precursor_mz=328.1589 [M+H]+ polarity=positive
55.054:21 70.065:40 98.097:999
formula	C17H21N5S
fragments	98.097 C6H12N+, 70.065 C4H8N+
groups	tertiary amine, benzene ring, piperidine
smiles	c1ccc(CCc2nn3c(CN4CCCCC4)nnc3s2)cc1
instrument	Orbitrap ID-X
collision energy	NCE 60
